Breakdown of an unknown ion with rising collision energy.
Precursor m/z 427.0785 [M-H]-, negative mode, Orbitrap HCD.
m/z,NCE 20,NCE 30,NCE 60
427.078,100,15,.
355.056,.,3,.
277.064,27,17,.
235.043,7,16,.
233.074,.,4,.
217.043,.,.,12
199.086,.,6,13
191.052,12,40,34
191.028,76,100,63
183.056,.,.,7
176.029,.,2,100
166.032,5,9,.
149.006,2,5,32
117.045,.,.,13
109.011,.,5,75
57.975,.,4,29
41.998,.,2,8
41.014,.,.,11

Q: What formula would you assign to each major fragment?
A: 277.064 C13H13N2O3S-; 217.043 C11H9N2OS-; 149.006 C8H5OS-; 109.011 C6H5S-; 57.975 CNS-
Q: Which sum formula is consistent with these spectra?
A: C21H20N2O4S2
Q: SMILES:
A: COc1ccc(-c2nc(NC(=O)CSc3ccccc3)sc2CCC(=O)O)cc1
